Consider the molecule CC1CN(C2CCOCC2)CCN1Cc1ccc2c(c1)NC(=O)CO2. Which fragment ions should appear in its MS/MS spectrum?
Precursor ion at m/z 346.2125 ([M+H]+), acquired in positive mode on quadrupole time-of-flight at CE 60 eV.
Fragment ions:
dominant, 30-100% at m/z 162.0556; 134.0606.
intermediate, 5-30% at m/z 132.0449; 106.0656; 79.0543; 77.0385.
minor, 0-5% at m/z 107.0494; 91.0543.
